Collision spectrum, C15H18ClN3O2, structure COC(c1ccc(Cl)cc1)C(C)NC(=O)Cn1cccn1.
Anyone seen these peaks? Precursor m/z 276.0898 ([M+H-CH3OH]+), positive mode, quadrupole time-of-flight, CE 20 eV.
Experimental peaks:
m/z  Relative  Annotation
81.045  999  C4H5N2+
109.040  104  C5H5N2O+
139.031  110  C8H8Cl+
145.089  29  C10H11N+
151.032  78  C9H8Cl+
168.058  882  C9H11ClN+
180.058  502  C10H11ClN+
190.043  192  C11H9ClN+
208.053  34  C11H11ClNO+
258.080  96  C14H13ClN3+
276.090  880  C14H15ClN3O+
